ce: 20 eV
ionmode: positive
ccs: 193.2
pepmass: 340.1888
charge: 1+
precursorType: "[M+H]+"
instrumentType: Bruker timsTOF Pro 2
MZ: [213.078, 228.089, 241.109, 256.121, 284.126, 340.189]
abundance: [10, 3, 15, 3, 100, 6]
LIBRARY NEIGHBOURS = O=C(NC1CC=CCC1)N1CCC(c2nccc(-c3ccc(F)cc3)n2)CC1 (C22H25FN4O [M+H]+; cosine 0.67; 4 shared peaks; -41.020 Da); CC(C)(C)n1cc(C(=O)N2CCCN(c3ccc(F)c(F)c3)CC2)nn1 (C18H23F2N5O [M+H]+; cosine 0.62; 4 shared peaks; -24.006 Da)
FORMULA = C17H21N7O
PRECURSOR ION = C17H22N7O+
SMILES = CCn1nnnc1-c1cccc(NC(=O)c2cnn(C(C)(C)C)c2)c1
NAME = 1-tert-butyl-N-[3-(1-ethyl-1H-1,2,3,4-tetrazol-5-yl)phenyl]-1H-pyrazole-4-carboxamide
